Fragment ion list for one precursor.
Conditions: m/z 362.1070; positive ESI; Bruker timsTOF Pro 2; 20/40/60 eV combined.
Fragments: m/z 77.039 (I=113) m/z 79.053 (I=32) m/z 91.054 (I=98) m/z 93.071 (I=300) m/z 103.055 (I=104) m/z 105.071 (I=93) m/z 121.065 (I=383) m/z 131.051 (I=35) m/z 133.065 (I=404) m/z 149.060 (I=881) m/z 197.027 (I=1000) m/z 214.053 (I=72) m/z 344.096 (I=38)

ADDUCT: [M+H]+
FORMULA: C18H19NO5S
SMILES: O=S(=O)(NCc1ccccc1CC(=O)O)c1ccc2c(c1)CC(C)O2
